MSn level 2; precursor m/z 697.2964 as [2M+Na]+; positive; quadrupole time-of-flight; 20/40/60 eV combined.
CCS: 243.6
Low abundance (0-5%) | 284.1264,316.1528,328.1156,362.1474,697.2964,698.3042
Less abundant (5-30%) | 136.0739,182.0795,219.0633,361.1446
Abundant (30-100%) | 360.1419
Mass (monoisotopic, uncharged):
337.1525
Deduce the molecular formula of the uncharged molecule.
C17H23NO6
Ion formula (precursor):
C34H46N2NaO12+
Annotated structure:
COCC1(C(=O)O)CCCN1C(=O)Cc1c(OC)cccc1OC
